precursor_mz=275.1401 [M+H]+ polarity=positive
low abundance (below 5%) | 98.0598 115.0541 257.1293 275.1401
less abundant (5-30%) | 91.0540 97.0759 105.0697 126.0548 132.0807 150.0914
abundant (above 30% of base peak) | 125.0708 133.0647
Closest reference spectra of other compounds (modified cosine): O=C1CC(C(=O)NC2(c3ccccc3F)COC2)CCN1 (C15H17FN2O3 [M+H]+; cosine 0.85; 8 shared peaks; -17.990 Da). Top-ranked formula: C15H18N2O3. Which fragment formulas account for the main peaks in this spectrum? 133.0647 C9H9O+, 132.0807 C9H10N+, 126.0548 C6H8NO2+, 125.0708 C6H9N2O+, 105.0697 C8H9+. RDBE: 8. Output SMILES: N1CCC(CC(=O)NC2(c3ccccc3)COC2)C1=O. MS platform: Orbitrap ID-X. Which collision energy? NCE 30.
